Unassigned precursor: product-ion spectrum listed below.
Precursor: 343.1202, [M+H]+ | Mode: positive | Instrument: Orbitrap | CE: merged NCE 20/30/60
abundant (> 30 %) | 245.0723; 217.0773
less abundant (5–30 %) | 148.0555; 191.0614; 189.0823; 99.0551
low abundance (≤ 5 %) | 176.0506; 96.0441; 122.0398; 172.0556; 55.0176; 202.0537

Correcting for [M+H]+, the parent compound comes out at 343.1202 - 1.0073 = 342.1129 Da.
Got 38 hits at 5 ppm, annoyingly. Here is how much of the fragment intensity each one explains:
C11H23ClN4O4S +0.2 ppm, 100%
C17H15FN4O3 +0.3 ppm, 100%
C10H12F2N10O2 +4.8 ppm, 100%
C17H15FN4O3 or C10H12F2N10O2? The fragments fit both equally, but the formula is C17H15FN4O3 (+0.3 ppm, RDBE 12).
So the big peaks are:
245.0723 C13H10FN2O2+, loss of C4H6N2O
217.0773 C12H10FN2O+, loss of C5H6N2O2
191.0614 C10H8FN2O+, loss of C7H8N2O2
189.0823 C11H10FN2+, loss of C6H6N2O3
99.0551 C4H7N2O+, loss of C13H9FN2O2
Observed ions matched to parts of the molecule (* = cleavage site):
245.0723 *C(=O)C(C)n1nc(-c2ccc(F)cc2)ccc1=O
217.0773 *C(C)n1nc(-c2ccc(F)cc2)ccc1=O
191.0614 *n1nc(-c2ccc(F)cc2)ccc1=O
99.0551 *Nc1cc(C)no1
What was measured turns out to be Cc1cc(NC(=O)C(C)n2nc(-c3ccc(F)cc3)ccc2=O)on1, i.e. C17H15FN4O3.
